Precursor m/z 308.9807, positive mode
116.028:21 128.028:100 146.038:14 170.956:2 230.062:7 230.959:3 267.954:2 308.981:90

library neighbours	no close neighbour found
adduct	[M+H]+
formula	C11H9BrN4S
fragments	230.062 C11H10N4S+; 128.028 C4H6N3S+; 116.028 C3H6N3S+
groups	thioether, benzene ring, aryl bromide
smiles	Cc1nnc2n1N=C(c1ccc(Br)cc1)CS2
name	6-(4-bromophenyl)-3-methyl-7H-[1,2,4]triazolo[3,4-b][1,3,4]thiadiazine
instrument	Orbitrap ID-X
collision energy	NCE 20
